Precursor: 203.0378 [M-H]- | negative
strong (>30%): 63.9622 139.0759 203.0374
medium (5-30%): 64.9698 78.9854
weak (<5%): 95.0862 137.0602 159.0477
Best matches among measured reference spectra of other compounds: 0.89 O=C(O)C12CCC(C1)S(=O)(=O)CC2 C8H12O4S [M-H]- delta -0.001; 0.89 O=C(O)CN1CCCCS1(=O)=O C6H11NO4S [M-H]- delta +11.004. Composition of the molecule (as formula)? C8H12O4S. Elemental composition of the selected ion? C8H11O4S-. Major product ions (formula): 159.0477 C7H11O2S-, 139.0759 C8H11O2-, 95.0862 C7H11-, 78.9854 CH3O2S-, 64.9698 HO2S-, 63.9622 O2S-. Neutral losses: CO2 (carbon dioxide) to 159.0477, O2S (sulfur dioxide) to 139.0759. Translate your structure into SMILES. O=C(O)C1CC12CCS(=O)(=O)CC2. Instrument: Orbitrap ID-X, MSn scans merged into one pseudo-MS2. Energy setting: NCE 20/30/40/60 merged.
